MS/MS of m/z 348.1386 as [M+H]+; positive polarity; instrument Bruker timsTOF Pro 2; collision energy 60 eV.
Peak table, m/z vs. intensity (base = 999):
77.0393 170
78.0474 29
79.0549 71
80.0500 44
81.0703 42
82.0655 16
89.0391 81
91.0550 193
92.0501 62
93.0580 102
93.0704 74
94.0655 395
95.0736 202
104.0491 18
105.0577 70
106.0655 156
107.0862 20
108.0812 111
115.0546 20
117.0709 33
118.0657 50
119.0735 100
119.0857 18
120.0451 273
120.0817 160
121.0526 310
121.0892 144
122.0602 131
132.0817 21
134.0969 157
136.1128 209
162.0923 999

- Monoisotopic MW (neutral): 347.1304
- Report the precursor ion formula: C17H22N3O3S+
- Which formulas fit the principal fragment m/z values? 162.0923 C10H12NO+, 136.1128 C9H14N+, 121.0526 C7H7NO+, 120.0451 C7H6NO+, 94.0655 C6H8N+
- Annotate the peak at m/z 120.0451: C7H6NO+
- Which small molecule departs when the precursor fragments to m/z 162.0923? C7H10N2O2S
- Characteristic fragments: 91.0550 = benzyl/tropylium; 77.0393 = phenyl
- Give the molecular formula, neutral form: C17H21N3O3S
- Rings/DBs: 9
- Structural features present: amide, sulfonamide, benzene ring
- Proposed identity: 1-cyclopropyl-2,5-dimethyl-N-[4-(sulfamoylmethyl)phenyl]-1H-pyrrole-3-carboxamide
- Elucidated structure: Cc1cc(C(=O)Nc2ccc(CS(N)(=O)=O)cc2)c(C)n1C1CC1
